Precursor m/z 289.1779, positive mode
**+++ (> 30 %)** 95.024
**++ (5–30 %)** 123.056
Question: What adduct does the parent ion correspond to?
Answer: [M+H]+
Question: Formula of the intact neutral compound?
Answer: C14H20N6O
Question: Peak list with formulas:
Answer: 123.056 C6H7N2O+; 95.024 C4H3N2O+
Question: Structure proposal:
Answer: CCn1cc(C(=O)N2CCCCC2c2n[nH]c(C)n2)cn1
Question: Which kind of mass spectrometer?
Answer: Bruker timsTOF Pro 2
Question: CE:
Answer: 60 eV
Question: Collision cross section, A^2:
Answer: 169.1
